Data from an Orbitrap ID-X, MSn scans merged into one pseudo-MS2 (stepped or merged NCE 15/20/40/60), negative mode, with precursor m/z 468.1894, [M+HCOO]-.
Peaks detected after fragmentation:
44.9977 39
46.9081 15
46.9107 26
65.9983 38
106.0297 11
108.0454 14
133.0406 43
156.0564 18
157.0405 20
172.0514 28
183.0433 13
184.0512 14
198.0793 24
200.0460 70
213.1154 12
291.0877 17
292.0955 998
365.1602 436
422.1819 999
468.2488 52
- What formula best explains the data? C22H25N5O4
- Annotated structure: CNC(=O)Nc1cc(Oc2cncc(C)c2)c(-c2ccc(OCC(C)(C)O)nc2)cn1
